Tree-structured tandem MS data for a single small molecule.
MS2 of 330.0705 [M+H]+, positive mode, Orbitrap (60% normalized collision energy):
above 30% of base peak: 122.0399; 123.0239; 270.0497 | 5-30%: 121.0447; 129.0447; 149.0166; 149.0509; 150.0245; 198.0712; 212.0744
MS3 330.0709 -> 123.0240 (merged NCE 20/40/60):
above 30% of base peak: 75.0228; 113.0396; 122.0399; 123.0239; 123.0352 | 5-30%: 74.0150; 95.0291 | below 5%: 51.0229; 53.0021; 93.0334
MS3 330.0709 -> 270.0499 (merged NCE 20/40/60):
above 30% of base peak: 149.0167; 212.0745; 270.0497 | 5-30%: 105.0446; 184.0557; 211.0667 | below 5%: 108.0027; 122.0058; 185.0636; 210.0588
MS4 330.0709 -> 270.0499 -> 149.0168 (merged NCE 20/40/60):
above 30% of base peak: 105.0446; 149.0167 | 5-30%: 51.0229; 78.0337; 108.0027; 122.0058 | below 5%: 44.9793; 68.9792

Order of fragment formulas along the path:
C16H13FN3O2S+ -(C2H4O2)-> C14H9FN3S+
FORMULA: C16H12FN3O2S
SMILES: O=C(O)CSc1nnc(-c2ccc(F)cc2)n1-c1ccccc1
